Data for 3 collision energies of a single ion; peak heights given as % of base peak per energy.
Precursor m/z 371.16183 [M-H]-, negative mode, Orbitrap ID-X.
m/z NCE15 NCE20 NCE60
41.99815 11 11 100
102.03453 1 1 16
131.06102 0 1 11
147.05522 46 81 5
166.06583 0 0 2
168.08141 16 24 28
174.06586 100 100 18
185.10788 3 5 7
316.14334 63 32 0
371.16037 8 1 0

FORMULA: C21H20N6O
SMILES: O=C(NC1CCCc2c1[nH]c1ccccc21)C(c1ccccc1)n1cnnn1
